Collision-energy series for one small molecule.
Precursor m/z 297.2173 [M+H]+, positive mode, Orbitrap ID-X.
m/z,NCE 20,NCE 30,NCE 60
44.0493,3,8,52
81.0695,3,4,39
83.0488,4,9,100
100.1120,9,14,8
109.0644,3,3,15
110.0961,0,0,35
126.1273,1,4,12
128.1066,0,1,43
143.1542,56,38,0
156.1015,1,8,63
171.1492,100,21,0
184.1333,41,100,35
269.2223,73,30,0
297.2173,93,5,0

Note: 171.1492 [C9H19N2O+] is the top peak at low CE, replaced by 83.0488 [C5H7O+] once the energy is high.
formula: C16H28N2O3
smiles: CC(C)CC1C(=O)NCCCN1C(=O)CCC1CCOC1
